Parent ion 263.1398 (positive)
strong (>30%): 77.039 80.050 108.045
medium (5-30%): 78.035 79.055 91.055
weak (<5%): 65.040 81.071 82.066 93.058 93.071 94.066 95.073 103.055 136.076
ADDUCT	[M+H]+
CANDIDATE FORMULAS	C14H18N2O3 (+3.0 ppm), C12H20F2N2S (+3.8 ppm), C13H23ClO3 (-4.0 ppm), C9H19ClN6O (+6.2 ppm); 14 CHNOPSFCl formulas within 10 ppm
FORMULA	C14H18N2O3
SMILES	Cn1cccc1C(=O)N1CCC2(CC1)CC2C(=O)O
INSTRUMENT	Bruker timsTOF Pro 2
COLLISION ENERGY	60 eV
CCS	161.1
